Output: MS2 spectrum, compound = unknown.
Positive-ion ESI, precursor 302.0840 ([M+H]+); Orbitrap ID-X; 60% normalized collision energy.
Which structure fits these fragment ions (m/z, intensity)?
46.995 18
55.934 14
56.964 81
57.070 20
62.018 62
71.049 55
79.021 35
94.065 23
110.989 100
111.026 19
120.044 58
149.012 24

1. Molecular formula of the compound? C16H15NO3S
2. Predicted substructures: amide, ketone, benzene ring, thiophene
3. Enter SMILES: O=C(c1ccc(NC(=O)C2CCCO2)cc1)c1cccs1
